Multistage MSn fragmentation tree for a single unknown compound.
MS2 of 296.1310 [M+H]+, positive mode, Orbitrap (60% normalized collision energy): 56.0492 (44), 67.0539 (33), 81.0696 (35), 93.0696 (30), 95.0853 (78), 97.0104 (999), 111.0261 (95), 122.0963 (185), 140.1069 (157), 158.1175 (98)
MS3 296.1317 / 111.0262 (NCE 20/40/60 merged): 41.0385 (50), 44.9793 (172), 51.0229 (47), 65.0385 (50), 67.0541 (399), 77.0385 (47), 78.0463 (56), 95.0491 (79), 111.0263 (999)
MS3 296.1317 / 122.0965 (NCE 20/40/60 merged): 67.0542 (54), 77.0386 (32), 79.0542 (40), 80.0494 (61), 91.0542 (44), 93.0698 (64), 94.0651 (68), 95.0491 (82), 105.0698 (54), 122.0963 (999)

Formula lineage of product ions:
C15H22NO3S+, minus C9H15NO3 gives C6H7S+
C15H22NO3S+, minus C7H10O3S gives C8H12N+
Q: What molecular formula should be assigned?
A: C15H21NO3S
Q: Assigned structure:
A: O=C(O)CCC1CCN(C(=O)CCc2cccs2)CC1
